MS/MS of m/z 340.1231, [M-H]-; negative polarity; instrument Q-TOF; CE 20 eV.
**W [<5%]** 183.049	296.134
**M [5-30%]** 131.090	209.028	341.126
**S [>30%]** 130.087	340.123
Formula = C16H23NO5S
Smiles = C(C)S(=O)(=O)c1cccc(CC(=O)NC(CC(C)C)C(=O)O)c1
